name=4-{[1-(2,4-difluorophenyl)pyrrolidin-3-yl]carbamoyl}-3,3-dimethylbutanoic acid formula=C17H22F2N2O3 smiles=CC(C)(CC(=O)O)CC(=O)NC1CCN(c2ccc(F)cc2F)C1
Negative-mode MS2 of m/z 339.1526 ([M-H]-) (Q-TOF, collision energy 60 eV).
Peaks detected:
moderate (5–30 %): 80.050 [C5H6N-] 98.061 [C5H8NO-] 113.021 [C6H3F2-] 113.097 114.093 [C6H12NO-] 120.026 [C7H3FN-] 128.032 [C6H4F2N-] 134.041 [C8H5FN-] 147.036 [C8H4FN2-] 152.032 [C8H4F2N-] 154.124 [C9H16NO-] | major (> 30 %): 93.016 95.031 [C6H4F-] 97.066 [C6H9O-] 138.067 [C8H10O2-] 149.052 [C8H6FN2-]
